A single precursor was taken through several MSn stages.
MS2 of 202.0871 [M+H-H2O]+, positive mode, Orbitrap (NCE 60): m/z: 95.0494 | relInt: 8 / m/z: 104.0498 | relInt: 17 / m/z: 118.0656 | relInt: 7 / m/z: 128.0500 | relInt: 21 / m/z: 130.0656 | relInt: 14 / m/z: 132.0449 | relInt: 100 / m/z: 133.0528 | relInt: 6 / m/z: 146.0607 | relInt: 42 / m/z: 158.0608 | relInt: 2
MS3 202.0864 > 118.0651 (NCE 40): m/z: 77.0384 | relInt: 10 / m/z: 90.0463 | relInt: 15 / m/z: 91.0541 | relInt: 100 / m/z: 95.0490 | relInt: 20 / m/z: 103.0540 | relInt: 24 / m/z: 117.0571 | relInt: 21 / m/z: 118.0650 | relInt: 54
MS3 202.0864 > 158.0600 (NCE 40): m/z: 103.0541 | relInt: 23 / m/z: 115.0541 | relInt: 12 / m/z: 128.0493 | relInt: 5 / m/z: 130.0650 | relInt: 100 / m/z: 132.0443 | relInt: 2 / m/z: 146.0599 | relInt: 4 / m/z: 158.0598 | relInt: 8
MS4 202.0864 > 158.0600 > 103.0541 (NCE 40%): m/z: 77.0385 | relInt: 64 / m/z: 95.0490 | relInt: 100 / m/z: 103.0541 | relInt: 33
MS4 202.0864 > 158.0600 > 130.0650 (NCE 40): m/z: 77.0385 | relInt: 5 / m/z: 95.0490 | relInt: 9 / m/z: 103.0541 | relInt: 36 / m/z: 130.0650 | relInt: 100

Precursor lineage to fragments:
C12H12NO2+ -(C4H4O2)-> C8H8N+
C12H12NO2+ -(C2H4O)-> C10H8NO+ -(C2HNO)-> C8H7+
C12H12NO2+ -(C2H4O)-> C10H8NO+ -(CO)-> C9H8N+
Question: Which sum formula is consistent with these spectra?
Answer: C12H13NO3
Question: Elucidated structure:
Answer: O=C(O)CCC1Cc2ccccc2NC1=O
